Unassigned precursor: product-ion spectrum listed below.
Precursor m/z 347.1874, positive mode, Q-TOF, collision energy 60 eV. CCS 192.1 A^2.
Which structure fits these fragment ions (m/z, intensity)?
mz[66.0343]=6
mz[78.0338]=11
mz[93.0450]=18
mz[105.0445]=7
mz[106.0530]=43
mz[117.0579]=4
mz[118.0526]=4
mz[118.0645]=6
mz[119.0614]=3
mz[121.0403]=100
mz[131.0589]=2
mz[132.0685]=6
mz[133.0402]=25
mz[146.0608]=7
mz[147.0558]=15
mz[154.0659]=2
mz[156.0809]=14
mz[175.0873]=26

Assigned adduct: [M+H]+. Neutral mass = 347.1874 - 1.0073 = 346.1801 Da.
Within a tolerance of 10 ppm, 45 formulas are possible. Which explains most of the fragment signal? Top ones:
C18H23FN4O2 -1.1 ppm, 99%
C21H22N4O +2.2 ppm, 97%
C11H20F2N10O +3.4 ppm, 98%
Rather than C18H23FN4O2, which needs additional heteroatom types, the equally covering C21H22N4O is selected (+2.2 ppm, RDBE 13).
The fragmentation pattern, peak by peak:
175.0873 C10H11N2O+, loss of C11H12N2
156.0809 C11H10N+, loss of C10H13N3O
147.0558 C8H7N2O+, loss of C13H16N2
146.0608 C9H8NO+, loss of C12H15N3
133.0402 C7H5N2O+, loss of C14H18N2
121.0403 C6H5N2O+, loss of C15H18N2
106.0530 C6H6N2+, loss of C15H17N2O
93.0450 C5H5N2+, loss of C16H18N2O
78.0338 C5H4N+, loss of C16H19N3O
Proposed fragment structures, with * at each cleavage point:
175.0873 *C(=O)c1ccc(NCC2CC2)nc1
156.0809 *CCc1cccc2cccnc12
147.0558 *CCNC(=O)c1ccc(*)nc1
106.0530 *CNc1ccc(*)cn1
Final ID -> O=C(NCCc1cccc2cccnc12)c1ccc(NCC2CC2)nc1 | C21H22N4O
